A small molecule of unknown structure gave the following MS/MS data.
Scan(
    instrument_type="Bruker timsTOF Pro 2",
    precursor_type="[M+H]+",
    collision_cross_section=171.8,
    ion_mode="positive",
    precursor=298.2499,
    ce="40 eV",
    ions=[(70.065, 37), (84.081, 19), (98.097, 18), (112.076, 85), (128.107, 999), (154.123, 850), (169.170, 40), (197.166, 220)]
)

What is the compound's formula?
C16H31N3O2
Annotated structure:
CCCN1CCN(CCN2CCOCC2C)C(C)(C)C1=O
